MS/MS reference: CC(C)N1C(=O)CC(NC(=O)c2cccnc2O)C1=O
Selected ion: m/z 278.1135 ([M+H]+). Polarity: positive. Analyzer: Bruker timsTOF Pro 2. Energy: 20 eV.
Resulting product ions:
M/Z | Intensity | ion
:--- | :--- | :---
122.0241 | 100 | C6H4NO2+
165.0663 | 56 | C8H9N2O2+
278.1142 | 17 | C13H16N3O4+
260.1039 | 13 | C13H14N3O3+
191.0459 | 7 | C9H7N2O3+
112.0765 | 6 | C6H10NO+
250.1197 | 4 | C12H16N3O3+
139.0504 | 3 | C6H7N2O2+
94.0294 | 2 | C5H4NO+
CCS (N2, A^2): 162.4
